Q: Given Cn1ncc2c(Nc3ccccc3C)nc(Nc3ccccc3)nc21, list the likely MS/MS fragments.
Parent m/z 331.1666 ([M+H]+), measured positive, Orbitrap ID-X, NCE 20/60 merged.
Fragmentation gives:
91.0541	11
97.0634	4
106.0650	4
108.0807	3
116.0494	9
121.0508	4
155.0603	3
180.0808	4
196.0869	2
198.0900	4
199.0978	4
213.1134	7
224.0930	6
238.1086	4
314.1399	3
331.1663	100
